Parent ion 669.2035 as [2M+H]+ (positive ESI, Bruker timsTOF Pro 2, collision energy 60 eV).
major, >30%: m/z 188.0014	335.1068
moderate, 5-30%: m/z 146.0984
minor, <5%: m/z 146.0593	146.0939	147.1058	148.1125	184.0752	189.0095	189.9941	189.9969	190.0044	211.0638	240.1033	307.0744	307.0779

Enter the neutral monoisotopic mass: 334.0987. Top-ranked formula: C16H18N2O4S. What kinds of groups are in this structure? amide, sulfonamide, benzene ring, furan. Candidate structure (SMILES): CCc1cccc2c1N(C(=O)c1coc(S(=O)(=O)NC)c1)CC2.
